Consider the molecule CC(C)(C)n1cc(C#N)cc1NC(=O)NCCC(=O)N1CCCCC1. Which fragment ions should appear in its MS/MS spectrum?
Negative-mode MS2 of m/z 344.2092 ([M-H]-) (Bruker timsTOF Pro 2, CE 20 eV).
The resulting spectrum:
| m/z | rel. int. |
|---|---|
| 344.2098 | 999 |
| 205.1096 | 890 |
| 162.1035 | 499 |
| 106.0418 | 116 |
| 288.1455 | 63 |
| 149.0471 | 36 |
CCS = 189.1
